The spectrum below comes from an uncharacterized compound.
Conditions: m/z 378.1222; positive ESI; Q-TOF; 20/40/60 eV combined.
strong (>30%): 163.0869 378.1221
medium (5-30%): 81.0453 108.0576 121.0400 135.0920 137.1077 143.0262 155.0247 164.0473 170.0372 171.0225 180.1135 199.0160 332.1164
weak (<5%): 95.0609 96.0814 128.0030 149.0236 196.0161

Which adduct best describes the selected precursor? [M+H]+
Formula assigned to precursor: C18H21ClN3O4+
Q: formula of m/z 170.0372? C8H9ClNO+
Going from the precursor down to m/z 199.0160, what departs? C9H13N3O
Deduce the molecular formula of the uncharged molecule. C18H20ClN3O4
Structural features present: carboxylic acid; amide; methoxy; benzene ring; pyrazole; aryl chloride
Canonical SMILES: COc1ccc(C(NC(=O)c2cnn3c2CC(C)CC3)C(=O)O)cc1Cl
